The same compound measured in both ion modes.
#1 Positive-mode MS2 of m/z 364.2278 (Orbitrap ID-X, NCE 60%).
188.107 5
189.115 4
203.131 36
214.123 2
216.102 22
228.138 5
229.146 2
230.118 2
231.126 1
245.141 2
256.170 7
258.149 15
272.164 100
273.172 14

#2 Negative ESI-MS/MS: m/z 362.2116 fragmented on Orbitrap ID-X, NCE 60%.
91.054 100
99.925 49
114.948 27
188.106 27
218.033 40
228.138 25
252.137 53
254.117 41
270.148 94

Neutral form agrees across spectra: 363.2205 from 364.2278 as [M+H]+, 363.2189 from 362.2116 as [M-H]-.
formula	C24H29NO2
fragments	from the [M-H]- precursor, 270.148 C17H20NO2-; 254.117 C16H16NO2-; 252.137 C17H18NO-; 188.106 C12H14NO-; 91.054 C7H7-
smiles	CC1(C)CC(=O)C2=C(C1)NC1=C(C(=O)CC(C)(C)C1)C2Cc1ccccc1
